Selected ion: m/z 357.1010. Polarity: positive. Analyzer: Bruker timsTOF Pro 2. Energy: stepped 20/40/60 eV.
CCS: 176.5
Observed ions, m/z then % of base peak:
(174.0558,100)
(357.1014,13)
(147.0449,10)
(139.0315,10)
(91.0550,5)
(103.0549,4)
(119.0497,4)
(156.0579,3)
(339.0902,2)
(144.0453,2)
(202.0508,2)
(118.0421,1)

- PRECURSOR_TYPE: [M+H]+
- Mass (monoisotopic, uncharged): 356.0928
- Can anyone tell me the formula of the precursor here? C19H18ClN2O3+
- Product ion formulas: 174.0558 C10H8NO2+, 147.0449 C9H7O2+, 139.0315 C8H8Cl+, 103.0549 C8H7+, 91.0550 C7H7+
- Assignment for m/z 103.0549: C8H7+
- Loss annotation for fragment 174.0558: C9H10ClNO
- Identify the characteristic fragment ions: 91.0550 = benzyl/tropylium
- MolecularFormula: C19H17ClN2O3
- Calculate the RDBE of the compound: 12
- Functional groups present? amide; imide; benzene ring; aryl chloride
- SMILES: Cc1ccc2c(c1)C(=O)N(CC(=O)NCCc1cccc(Cl)c1)C2=O
